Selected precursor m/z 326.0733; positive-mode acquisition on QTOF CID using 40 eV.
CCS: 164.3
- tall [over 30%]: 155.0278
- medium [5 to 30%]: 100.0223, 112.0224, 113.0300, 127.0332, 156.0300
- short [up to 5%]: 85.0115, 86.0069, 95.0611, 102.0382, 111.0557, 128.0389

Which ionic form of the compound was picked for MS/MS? [M+H]+
So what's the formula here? C14H16ClN3O2S
Predicted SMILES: c1nc(C)c(CNC(=O)NCCOc2ccc(Cl)cc2)s1
Identify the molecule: 1-[2-(4-chlorophenoxy)ethyl]-3-[(4-methyl-1,3-thiazol-5-yl)methyl]urea
